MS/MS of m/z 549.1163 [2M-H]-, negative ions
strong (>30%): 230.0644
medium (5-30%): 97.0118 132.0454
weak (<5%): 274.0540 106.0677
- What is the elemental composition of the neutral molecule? C14H13NO3S
- What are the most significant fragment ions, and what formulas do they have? 230.0644 C13H12NOS-; 132.0454 C8H6NO-; 97.0118 C5H5S-
- Degree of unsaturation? 9
- SMILES: s1c(C)ccc1C(=O)Nc1cccc(CC(=O)O)c1
- Instrument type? Bruker timsTOF Pro 2
- Energy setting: 40 eV
- Collision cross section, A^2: 222.6
